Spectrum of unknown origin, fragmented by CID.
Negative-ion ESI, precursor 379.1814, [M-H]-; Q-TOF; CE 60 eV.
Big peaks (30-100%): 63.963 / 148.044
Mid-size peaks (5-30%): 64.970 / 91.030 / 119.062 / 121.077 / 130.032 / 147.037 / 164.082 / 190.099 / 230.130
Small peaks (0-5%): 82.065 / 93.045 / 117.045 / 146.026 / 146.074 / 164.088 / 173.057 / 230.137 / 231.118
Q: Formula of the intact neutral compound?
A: C18H28N4O3S
Q: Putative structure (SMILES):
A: c12c(n[nH]c1C(=O)N1CCCC(S(=O)(=O)NC3CCCC3)C1)CCCC2
